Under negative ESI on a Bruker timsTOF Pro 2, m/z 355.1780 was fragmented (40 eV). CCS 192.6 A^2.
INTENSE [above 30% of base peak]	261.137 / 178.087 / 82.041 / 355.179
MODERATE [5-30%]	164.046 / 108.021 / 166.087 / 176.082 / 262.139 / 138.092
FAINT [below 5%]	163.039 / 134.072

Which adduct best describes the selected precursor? [M-H]-. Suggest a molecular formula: C19H24N4O3. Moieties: amide, lactam, furan, pyrazole. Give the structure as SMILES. C1(C(=O)Nc2ccnn2Cc2ccc(C)o2)CC(=O)N(C2CCCC2)C1.
